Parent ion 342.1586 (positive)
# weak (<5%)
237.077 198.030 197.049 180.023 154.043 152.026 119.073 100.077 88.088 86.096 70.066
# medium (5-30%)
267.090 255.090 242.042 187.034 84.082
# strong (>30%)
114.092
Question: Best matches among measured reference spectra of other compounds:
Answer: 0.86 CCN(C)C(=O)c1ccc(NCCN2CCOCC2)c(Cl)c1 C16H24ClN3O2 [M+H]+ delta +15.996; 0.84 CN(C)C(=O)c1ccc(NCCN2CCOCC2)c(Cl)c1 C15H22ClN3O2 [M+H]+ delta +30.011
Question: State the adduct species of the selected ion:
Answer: [M+H]+
Question: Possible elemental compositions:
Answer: C16H24ClN3O3 (+2.1 ppm), C14H23N5O3S (-2.5 ppm), C13H23F3N3O2P (+9.7 ppm); 46 CHNOPSFCl formulas within 10 ppm
Question: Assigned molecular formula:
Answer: C16H24ClN3O3
Question: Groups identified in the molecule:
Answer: amide, alcohol, tertiary amine, aniline nitrogen, benzene ring, morpholine, aryl chloride
Question: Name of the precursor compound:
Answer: 3-chloro-N-(1-hydroxypropan-2-yl)-4-{[2-(morpholin-4-yl)ethyl]amino}benzamide
Question: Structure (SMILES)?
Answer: CC(CO)NC(=O)c1ccc(NCCN2CCOCC2)c(Cl)c1
Question: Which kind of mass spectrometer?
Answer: Bruker timsTOF Pro 2
Question: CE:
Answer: 40 eV
Question: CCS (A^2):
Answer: 187.4
